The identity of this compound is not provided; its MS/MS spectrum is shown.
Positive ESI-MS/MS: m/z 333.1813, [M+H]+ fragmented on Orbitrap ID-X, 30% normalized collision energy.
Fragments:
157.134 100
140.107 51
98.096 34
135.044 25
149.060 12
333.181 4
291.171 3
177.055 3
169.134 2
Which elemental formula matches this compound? C18H24N2O4
Structure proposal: C(C)(=O)N1CCC(CNC(=O)CCc2cccc3c2OCO3)CC1
